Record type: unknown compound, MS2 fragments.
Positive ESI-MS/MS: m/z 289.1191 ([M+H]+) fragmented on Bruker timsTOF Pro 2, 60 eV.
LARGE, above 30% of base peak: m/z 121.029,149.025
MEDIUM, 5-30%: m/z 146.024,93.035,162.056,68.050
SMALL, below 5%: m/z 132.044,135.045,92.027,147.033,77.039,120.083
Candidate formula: C15H16N2O4. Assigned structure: Cc1noc(C)c1CN(C)C(=O)c1ccc2c(c1)OCO2.
